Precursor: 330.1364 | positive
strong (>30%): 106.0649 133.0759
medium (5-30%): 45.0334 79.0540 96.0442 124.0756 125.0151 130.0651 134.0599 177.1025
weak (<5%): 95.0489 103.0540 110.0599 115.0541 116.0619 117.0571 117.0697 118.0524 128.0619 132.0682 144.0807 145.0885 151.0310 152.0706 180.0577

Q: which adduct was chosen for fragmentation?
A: [M+H]+
Q: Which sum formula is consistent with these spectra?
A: C18H20ClN3O
Q: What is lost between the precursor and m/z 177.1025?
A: C8H8ClN
Q: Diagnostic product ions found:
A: 125.0151 = chlorobenzyl
Q: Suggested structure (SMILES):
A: CCc1cccnc1C(=O)N1CCNCC1c1cccc(Cl)c1
Q: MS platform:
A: Orbitrap ID-X
Q: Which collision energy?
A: NCE 60%
